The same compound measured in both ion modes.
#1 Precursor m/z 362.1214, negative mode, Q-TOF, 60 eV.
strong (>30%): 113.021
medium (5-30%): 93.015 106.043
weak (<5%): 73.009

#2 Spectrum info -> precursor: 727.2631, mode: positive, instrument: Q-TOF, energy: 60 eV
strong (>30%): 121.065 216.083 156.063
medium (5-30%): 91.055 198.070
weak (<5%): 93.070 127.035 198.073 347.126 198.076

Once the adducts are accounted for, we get 363.1287 from 362.1214 as [M-H]-, 363.1279 from 727.2631 as [2M+H]+.
{"formula": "C19H19F2NO4", "fragments": "from the [M-H]- precursor, 113.021 C6H3F2-, 106.043 C7H6O-, 93.015 C6H2F-", "smiles": "OC(=O)CCN(Cc1cccc(F)c1F)C(=O)Cc1ccccc1OC"}
